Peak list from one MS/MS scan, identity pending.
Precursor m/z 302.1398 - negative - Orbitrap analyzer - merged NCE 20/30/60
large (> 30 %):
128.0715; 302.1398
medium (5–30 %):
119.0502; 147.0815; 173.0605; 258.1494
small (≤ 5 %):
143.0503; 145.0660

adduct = [M-H]-
formula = C17H21NO4
smiles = C1Cc2c(O)cccc2C(C(=O)N2CCCC(C(=O)O)C2)C1
